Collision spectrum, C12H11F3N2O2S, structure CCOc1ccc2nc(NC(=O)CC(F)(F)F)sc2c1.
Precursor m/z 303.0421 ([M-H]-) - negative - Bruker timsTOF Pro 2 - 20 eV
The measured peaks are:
{"mz": [193.0438, 303.0419, 234.9981, 263.0295, 274.0027, 283.0359, 164.0047, 219.0032, 233.9899, 218.0276, 253.9967, 108.9904], "h": [100, 88, 80, 63, 52, 33, 18, 9, 7, 7, 5, 5]}
